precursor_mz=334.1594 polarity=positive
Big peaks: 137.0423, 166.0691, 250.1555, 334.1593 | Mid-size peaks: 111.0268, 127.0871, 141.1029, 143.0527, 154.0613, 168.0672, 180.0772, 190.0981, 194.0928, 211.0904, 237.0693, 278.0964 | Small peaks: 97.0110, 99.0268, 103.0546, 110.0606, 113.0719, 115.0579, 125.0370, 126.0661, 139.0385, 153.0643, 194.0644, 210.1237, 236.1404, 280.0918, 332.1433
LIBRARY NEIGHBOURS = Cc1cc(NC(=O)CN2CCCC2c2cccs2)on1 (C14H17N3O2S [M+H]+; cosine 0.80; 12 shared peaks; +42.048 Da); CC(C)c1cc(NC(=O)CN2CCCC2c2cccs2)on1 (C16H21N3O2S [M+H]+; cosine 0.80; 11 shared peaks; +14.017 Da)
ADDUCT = [M+H]+
FORMULA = C17H23N3O2S
FRAGMENTS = 250.1555 C13H20N3O2+, 166.0691 C9H12NS+, 137.0423 C8H9S+
SMILES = CC(C)(C)c1cc(NC(=O)CN2CCCC2c2cccs2)on1
INSTRUMENT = Bruker timsTOF Pro 2
COLLISION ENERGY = 20 eV
CCS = 186.4
